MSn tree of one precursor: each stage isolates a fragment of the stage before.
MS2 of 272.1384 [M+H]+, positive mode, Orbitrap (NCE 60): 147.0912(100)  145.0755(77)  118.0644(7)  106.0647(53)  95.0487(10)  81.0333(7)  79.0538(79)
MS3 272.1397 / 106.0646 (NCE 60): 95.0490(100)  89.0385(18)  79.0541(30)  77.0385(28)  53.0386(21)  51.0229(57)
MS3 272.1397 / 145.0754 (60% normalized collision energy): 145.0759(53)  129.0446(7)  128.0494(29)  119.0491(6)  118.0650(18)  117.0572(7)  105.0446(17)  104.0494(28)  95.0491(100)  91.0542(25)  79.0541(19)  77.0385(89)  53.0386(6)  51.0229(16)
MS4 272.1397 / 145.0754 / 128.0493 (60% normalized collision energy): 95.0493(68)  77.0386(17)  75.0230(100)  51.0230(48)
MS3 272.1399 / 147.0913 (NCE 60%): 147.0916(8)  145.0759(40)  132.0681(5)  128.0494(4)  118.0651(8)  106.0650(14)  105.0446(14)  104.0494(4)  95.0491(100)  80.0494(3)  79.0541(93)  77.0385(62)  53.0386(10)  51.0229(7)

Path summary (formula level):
C15H18N3O2+, minus C8H10N2O2 gives C7H8N+
C15H18N3O2+, minus C6H9NO2 gives C9H9N2+, minus H3N gives C9H6N+
C15H18N3O2+, minus C6H7NO2 gives C9H11N2+
- Neutral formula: C15H17N3O2
- Give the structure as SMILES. Cc1ncc2c(n1)CCCC2NC(=O)Cc1ccco1
